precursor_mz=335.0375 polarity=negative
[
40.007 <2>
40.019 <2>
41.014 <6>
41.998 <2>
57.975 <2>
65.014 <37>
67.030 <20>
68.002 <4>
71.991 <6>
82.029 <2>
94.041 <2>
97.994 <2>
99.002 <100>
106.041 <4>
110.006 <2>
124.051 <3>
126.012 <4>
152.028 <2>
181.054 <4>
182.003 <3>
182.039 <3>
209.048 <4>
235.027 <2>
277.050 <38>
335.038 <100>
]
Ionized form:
[M-H]-
exact_mass_neutral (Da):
336.0448
What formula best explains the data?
C14H13ClN4O2S
Annotate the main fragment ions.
209.048 C10H10ClN2O-, 181.054 C9H10ClN2-, 126.012 C6H5ClN-, 99.002 C3H3N2S-, 68.002 C2N2O-, 67.030 C3H3N2-, 65.014 C3HN2-, 41.014 CHN2-
Substructures:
amide; urea; benzene ring; thiazole; aryl chloride
Q: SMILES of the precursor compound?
O=C(CN1CCN(c2cccc(Cl)c2)C1=O)Nc1nccs1
Instrument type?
Orbitrap ID-X, MSn scans merged into one pseudo-MS2
CE:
merged NCE 20/40/45/60
